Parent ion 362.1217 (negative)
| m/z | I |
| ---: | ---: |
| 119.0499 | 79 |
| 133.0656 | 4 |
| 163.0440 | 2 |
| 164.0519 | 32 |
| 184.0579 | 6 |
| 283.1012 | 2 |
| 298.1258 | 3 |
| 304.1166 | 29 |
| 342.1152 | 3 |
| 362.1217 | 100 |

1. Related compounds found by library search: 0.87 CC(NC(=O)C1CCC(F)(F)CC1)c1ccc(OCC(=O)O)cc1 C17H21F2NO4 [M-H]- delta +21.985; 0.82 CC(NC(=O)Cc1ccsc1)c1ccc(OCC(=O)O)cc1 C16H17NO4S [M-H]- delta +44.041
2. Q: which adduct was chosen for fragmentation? [M-H]-
3. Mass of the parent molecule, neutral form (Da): 363.1282
4. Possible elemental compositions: C19H19F2NO4 (+2.1 ppm), C17H19ClFN5O (+7.6 ppm), C18H21NO7 (-7.8 ppm), C25H17NO2 (+8.4 ppm); 89 CHNOPSFCl formulas within 10 ppm
5. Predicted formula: C19H19F2NO4
6. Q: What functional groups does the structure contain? carboxylic acid; amide; benzene ring; aryl fluoride
7. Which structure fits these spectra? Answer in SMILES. c1cc(C(C)NC(=O)C(C)c2c(F)cccc2F)ccc1OCC(=O)O
8. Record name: 2-(4-{1-[2-(2,6-difluorophenyl)propanamido]ethyl}phenoxy)acetic acid
9. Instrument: Bruker timsTOF Pro 2
10. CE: 20 eV
11. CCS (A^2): 177.7
